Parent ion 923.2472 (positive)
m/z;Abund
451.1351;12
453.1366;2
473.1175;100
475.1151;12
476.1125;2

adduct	[2M+Na]+
formula	C21H26N2O5S2
precursor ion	C42H52N4NaO10S4+
instrument	Bruker timsTOF Pro 2
collision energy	20 eV
ccs	290.4
